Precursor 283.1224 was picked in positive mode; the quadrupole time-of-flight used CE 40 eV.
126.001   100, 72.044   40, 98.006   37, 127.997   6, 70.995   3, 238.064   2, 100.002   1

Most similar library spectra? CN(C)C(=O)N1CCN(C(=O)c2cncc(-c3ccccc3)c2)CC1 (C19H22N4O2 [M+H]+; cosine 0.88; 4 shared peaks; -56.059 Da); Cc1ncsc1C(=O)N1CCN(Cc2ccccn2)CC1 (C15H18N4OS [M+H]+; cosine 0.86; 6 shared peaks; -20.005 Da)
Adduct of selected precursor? [M+H]+
What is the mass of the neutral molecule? 282.1150
Molecular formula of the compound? C12H18N4O2S
Mass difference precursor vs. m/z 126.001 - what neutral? C7H15N3O
Can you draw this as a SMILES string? N1(C(=O)c2cc(C)sn2)CCN(C(=O)N(C)C)CC1
